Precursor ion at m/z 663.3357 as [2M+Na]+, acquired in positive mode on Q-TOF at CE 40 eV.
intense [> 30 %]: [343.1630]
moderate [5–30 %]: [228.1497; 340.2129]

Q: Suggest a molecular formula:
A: C17H24N2O4
